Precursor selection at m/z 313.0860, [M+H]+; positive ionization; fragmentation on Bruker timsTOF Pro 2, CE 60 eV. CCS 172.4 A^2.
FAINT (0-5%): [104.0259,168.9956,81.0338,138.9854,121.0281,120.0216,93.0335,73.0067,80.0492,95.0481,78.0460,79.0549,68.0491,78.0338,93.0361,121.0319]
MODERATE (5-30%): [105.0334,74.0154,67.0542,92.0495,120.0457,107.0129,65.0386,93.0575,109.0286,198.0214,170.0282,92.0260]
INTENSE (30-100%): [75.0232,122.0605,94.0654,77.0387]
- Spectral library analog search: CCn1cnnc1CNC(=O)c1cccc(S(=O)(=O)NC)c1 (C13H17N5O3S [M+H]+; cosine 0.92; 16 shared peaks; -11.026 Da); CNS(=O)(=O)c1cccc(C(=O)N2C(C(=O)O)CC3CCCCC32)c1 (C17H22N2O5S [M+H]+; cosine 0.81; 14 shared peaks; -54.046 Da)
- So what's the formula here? C13H16N2O5S
- Which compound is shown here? 1-[3-(methylsulfamoyl)benzoyl]pyrrolidine-3-carboxylic acid
- Report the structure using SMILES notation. CNS(=O)(=O)c1cccc(C(=O)N2CCC(C(=O)O)C2)c1
